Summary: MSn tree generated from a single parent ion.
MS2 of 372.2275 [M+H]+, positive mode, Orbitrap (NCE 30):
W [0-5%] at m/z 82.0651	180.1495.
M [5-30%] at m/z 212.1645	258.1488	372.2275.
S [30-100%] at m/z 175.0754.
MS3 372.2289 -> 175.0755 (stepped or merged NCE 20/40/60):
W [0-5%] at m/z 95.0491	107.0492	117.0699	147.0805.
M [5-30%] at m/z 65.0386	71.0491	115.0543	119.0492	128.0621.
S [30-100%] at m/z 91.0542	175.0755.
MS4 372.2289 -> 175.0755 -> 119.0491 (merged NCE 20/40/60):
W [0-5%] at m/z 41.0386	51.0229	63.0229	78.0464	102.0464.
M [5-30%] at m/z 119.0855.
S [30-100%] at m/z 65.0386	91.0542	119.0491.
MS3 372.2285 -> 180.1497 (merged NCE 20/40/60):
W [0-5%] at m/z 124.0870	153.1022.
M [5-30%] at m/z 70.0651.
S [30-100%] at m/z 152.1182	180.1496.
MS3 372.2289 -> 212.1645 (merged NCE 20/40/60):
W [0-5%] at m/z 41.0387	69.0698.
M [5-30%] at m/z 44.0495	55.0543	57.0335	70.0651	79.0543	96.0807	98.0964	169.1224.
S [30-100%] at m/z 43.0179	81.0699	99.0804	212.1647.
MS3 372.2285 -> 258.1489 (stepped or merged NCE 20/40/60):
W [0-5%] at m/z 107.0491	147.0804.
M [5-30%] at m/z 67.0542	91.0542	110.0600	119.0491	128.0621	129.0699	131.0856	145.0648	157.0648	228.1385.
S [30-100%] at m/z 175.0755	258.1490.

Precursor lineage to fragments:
C21H30N3O3+ -(C10H19N3O)-> C11H11O2+ -(C3H4O)-> C8H7O+
C21H30N3O3+ -(C11H12O3)-> C10H18N3+
C21H30N3O3+ -(C5H10N2O)-> C16H20NO2+
State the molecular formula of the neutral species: C21H29N3O3. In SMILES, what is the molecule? CCN1CCN(C2CCN(C(=O)c3cccc(C4CCOC4)c3)CC2)C1=O. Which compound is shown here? 1-ethyl-3-{1-[3-(oxolan-3-yl)benzoyl]piperidin-4-yl}imidazolidin-2-one.
